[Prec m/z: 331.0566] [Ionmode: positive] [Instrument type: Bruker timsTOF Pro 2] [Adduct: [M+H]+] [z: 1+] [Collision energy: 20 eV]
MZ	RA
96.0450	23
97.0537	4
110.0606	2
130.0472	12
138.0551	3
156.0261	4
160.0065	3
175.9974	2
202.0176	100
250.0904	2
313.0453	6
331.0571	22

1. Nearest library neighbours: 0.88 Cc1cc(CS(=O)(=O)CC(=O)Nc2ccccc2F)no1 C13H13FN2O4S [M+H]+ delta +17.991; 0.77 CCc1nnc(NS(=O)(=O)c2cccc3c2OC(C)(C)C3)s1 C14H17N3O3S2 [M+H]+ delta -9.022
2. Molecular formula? C13H12F2N2O4S
3. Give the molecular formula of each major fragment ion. 313.0453 C13H11F2N2O3S+, 202.0176 C7H8NO4S+, 156.0261 C7H4F2NO+, 130.0472 C6H6F2N+, 97.0537 C5H7NO+
4. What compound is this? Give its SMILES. Cc1cc(CS(=O)(=O)CC(=O)Nc2ccc(F)cc2F)on1
